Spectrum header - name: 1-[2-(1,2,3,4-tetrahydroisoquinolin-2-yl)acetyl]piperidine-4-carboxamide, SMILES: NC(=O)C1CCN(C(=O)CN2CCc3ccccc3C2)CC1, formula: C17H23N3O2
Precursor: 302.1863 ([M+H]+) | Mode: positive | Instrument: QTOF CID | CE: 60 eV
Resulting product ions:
**over 30%** 105.070 [C8H9+]	117.070 [C9H9+]	119.086 [C9H11+]	131.073 [C9H9N+]	146.097 [C10H12N+]
**5 to 30%** 91.054 [C7H7+]	115.055 [C9H7+]	129.068 [C10H9+]	130.065 [C9H8N+]	144.081 [C10H10N+]
**up to 5%** 77.039 [C6H5+]	79.054 [C6H7+]	103.054 [C8H7+]	128.062 [C10H8+]
Collision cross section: 171.6
